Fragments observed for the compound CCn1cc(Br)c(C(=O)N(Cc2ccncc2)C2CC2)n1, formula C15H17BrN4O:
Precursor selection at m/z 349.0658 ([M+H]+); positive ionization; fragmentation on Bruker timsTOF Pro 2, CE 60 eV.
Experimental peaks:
79.0416 21 C5H5N+
80.0497 18 C5H6N+
93.0576 95 C6H7N+
106.0656 100
107.0607 17 C6H7N2+
133.0767 27 C8H9N2+
172.9347 37 C4H2BrN2O+
